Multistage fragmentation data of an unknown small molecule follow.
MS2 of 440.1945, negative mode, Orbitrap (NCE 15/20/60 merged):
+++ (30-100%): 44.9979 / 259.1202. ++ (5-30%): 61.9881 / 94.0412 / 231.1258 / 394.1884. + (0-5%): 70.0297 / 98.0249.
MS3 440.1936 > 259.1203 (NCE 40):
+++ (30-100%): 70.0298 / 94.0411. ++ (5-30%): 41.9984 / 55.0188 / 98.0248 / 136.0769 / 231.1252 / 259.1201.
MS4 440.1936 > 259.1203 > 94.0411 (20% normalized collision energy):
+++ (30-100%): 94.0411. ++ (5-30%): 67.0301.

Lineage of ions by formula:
C22H26N5O5- -(C9H11NO3)-> C13H15N4O2- -(C9H11NO2)-> C4H4N3-
Adduct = [M+HCOO]-
Formula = C21H25N5O3
Smiles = COc1ccccc1N1CC(C(=O)NC2CCCN(c3ncccn3)C2)CC1=O
